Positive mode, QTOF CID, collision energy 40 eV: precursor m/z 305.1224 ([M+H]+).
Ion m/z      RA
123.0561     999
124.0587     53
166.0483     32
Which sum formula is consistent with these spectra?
C12H15F3N4O2
Candidate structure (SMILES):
CCc1cc(C(=O)N2CC(C(N)=O)C(C(F)(F)F)C2)[nH]n1
